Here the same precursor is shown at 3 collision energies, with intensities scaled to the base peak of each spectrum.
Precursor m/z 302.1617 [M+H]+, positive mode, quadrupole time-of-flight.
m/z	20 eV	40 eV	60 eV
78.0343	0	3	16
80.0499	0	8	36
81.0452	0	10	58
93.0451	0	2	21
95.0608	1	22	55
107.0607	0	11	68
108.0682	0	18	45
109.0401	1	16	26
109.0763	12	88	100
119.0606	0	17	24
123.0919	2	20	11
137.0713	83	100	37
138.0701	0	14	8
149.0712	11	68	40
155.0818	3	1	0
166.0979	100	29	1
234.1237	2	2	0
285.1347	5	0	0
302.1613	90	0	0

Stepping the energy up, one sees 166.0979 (C8H12N3O+) lose its lead to 109.0763 (C6H9N2+).
FORMULA	C15H19N5O2
SMILES	Cn1nc(C(=O)NC2(c3ncc[nH]3)CCOC2)cc1C1CC1
NAME	5-cyclopropyl-N-[3-(1H-imidazol-2-yl)oxolan-3-yl]-1-methyl-1H-pyrazole-3-carboxamide
